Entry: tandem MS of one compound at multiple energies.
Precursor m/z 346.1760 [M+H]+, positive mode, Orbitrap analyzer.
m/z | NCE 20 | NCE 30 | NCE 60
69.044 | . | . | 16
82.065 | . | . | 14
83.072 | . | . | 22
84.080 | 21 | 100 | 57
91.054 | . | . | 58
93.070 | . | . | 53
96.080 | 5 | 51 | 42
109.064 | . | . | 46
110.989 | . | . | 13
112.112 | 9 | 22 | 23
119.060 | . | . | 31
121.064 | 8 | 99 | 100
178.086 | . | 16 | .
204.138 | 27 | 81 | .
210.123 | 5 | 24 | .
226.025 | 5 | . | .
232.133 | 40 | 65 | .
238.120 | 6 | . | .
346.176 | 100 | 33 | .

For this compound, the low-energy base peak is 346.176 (C18H24N3O4+) and the high-energy base peak is 121.064 (C8H9O+).
Formula	C18H23N3O4
Smiles	Cc1cccc(OCC(=O)N2CCCC(OCc3nc(C)no3)C2)c1
Name	1-{3-[(3-METHYL-1,2,4-OXADIAZOL-5-YL)METHOXY]PIPERIDIN-1-YL}-2-(3-METHYLPHENOXY)ETHAN-1-ONE
